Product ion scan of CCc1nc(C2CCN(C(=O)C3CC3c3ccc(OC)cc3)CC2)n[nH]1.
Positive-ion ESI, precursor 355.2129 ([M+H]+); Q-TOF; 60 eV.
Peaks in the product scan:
m/z|rel_int
160.053|999
132.058|643
142.042|474
131.050|473
115.055|465
91.055|408
179.130|325
157.065|287
164.119|223
144.057|214
181.145|194
147.081|178
114.047|169
127.055|133
124.088|130
128.062|128
117.070|127
138.103|126
104.062|115
98.072|102
